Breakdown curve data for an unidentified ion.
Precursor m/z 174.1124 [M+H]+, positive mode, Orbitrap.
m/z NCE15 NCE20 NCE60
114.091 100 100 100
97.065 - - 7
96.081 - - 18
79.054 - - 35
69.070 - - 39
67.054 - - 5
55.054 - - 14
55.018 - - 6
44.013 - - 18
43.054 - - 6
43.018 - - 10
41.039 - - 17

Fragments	114.091 C6H12NO+; 96.081 C6H10N+; 79.054 C6H7+; 69.070 C5H9+; 55.054 C4H7+; 44.013 CH2NO+; 41.039 C3H5+
Formula	C8H15NO3
Class	Fatty Acyls / Fatty acids and conjugates
Name	6-Acetamidohexanoic acid
Smiles	CC(=O)NCCCCCC(=O)O
